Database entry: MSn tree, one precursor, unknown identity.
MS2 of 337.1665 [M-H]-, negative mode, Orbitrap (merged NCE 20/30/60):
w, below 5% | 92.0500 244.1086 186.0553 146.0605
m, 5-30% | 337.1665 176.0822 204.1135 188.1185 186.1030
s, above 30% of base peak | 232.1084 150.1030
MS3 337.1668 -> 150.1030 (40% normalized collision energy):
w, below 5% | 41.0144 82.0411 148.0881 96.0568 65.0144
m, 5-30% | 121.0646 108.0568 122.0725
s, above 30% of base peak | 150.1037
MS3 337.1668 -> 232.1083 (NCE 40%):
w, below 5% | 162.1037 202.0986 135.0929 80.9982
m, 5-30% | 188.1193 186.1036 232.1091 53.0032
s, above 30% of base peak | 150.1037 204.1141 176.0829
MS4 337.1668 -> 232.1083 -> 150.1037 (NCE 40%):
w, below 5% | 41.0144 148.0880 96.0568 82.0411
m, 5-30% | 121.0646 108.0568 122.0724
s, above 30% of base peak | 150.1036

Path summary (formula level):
C19H21N4O2- -(C11H9NO2)-> C8H12N3-
C19H21N4O2- -(C7H7N)-> C12H14N3O2- -(C4H2O2)-> C8H12N3-
Formula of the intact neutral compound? C19H22N4O2. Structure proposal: O=C(Nc1cc(C2CCCC2)[nH]n1)C1CC(=O)N(c2ccccc2)C1.
